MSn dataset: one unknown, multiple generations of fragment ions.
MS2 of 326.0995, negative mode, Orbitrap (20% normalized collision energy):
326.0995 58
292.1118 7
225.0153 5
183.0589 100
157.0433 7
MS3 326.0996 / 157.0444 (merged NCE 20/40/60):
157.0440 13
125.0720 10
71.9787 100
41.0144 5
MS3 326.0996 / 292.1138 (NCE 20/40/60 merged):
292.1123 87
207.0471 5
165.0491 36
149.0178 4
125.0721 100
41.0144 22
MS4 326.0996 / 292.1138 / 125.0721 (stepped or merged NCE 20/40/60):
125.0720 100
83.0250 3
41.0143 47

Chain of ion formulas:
C14H20N3O2S2-, minus C8H11NOS gives C6H9N2OS-
C14H20N3O2S2-, minus H2S gives C14H18N3O2S-
ADDUCT	[M-H]-
FORMULA	C14H21N3O2S2
SMILES	CCc1c(C(=O)NNC(=S)NCC2CCCO2)csc1C
